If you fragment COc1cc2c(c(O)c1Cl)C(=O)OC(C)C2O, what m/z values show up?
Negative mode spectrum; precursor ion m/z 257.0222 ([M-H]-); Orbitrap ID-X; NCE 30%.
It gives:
high [>30%]: m/z 197.972 212.995
mid [5-30%]: m/z 257.021 153.982 241.998
